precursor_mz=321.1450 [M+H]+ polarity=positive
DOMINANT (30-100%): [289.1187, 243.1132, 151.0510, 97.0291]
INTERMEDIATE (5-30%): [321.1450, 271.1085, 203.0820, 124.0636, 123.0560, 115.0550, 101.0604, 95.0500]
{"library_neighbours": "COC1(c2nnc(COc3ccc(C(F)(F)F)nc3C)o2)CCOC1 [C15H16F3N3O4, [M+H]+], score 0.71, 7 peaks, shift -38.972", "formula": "C16H20N2O5", "fragments": "289.1187 C15H17N2O4+; 271.1085 C15H15N2O3+; 243.1132 C14H15N2O2+; 151.0510 C7H7N2O2+; 101.0604 C5H9O2+", "neutral_losses": "CH4O (methanol) to 289.1187", "smiles": "COC1(c2nnc(COc3ccc(CCO)cc3)o2)CCOC1", "name": "2-(4-{[5-(3-methoxyoxolan-3-yl)-1,3,4-oxadiazol-2-yl]methoxy}phenyl)ethan-1-ol", "instrument": "Bruker timsTOF Pro 2", "collision_energy": "20/40/60 eV combined", "ccs": "172.2"}
